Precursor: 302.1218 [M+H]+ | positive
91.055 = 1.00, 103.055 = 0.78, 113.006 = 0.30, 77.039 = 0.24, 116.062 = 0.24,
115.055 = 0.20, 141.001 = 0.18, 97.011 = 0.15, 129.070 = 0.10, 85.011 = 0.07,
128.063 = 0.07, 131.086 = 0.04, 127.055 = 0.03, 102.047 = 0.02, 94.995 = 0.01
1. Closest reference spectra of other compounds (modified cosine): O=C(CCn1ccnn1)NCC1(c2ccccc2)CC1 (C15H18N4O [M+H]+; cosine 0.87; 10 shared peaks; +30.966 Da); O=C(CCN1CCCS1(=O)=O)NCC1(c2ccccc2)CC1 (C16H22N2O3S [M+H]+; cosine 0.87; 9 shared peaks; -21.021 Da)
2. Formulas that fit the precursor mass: C12H22F3NS2 (-0.2 ppm), C17H19NO2S (+2.9 ppm), C14H18ClF2N3 (-4.0 ppm), C10H19F3N3O2P (-7.2 ppm), C8H18F2N5O3P (+9.9 ppm); 35 CHNOPSFCl formulas within 10 ppm
3. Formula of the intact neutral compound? C17H19NO2S
4. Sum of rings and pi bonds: 9
5. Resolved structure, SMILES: CN(Cc1ccc(C(=O)O)s1)CC1(c2ccccc2)CC1
6. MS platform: Bruker timsTOF Pro 2
7. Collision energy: 60 eV
8. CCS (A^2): 167.9
